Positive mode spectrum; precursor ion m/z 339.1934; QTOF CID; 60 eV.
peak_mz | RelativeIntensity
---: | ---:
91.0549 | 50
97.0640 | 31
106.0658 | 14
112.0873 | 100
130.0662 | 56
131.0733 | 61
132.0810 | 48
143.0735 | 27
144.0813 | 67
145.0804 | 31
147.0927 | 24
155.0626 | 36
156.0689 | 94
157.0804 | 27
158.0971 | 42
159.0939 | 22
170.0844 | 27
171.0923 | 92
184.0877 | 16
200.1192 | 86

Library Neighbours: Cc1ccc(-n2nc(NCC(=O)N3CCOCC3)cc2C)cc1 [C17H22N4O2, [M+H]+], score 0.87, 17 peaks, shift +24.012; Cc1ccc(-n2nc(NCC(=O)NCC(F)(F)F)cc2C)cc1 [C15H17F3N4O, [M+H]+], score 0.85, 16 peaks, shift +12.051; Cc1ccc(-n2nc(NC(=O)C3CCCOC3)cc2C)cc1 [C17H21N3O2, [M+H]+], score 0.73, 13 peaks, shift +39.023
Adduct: [M+H]+
Candidate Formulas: C18H22N6O (+1.8 ppm), C17H35ClS2 (-2.2 ppm), C17H27ClN4O (-3.6 ppm), C17H26N2O5 (+5.8 ppm), C18H27FN2OS (+9.8 ppm); 36 CHNOPSFCl formulas within 10 ppm
Formula: C18H22N6O
Precursor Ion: C18H23N6O+
Fragments: 200.1192 C12H14N3+, 171.0923 C11H11N2+, 170.0844 C11H10N2+, 159.0939 C10H11N2+, 156.0689 C10H8N2+, 155.0626 C10H7N2+, 112.0873 C5H10N3+, 91.0549 C7H7+
Smiles: Cc1ccc(-n2nc(NCC(=O)Nc3cc(C)nn3C)cc2C)cc1
